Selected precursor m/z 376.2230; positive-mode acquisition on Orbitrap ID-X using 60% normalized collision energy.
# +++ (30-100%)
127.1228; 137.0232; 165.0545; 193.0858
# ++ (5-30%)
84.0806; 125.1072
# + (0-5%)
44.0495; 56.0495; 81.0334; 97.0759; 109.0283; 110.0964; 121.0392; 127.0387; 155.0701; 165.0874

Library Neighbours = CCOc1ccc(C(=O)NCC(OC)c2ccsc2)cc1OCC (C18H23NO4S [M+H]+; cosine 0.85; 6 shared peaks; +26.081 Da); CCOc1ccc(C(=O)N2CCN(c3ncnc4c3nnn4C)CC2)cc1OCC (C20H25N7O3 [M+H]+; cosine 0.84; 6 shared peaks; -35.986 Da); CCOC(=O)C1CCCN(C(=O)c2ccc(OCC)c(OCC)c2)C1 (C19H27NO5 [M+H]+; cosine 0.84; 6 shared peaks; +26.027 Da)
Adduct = [M+H]+
Formula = C20H29N3O4
Rdbe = 8
Smiles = CCOc1ccc(C(=O)NCC(=O)N2CCN3CCCC3C2)cc1OCC
